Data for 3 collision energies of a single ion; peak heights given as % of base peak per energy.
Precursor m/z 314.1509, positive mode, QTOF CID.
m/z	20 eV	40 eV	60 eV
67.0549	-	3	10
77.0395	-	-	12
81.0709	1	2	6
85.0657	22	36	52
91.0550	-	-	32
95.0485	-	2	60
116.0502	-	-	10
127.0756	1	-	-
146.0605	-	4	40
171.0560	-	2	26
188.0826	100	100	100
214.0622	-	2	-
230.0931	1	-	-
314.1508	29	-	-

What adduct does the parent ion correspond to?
[M+H]+
Formula:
C17H19N3O3
SMILES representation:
c1ccccc1Oc1cnc(NC(=O)CC2CCCCO2)nc1
Identified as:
2-(oxan-2-yl)-N-(5-phenoxypyrimidin-2-yl)acetamide
